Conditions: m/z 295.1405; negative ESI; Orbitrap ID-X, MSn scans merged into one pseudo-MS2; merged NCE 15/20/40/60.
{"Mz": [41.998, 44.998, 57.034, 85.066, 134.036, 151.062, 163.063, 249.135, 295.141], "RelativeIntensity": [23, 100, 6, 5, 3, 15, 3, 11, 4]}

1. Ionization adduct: [M+HCOO]-
2. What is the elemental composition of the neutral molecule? C12H18N4O2
3. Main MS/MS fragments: 249.135 C12H17N4O2-; 151.062 C6H7N4O-; 41.998 CNO-
4. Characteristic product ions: 41.998 = cyanate
5. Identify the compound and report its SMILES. O=C(NCCC1(O)CCC1)NCc1cccnn1
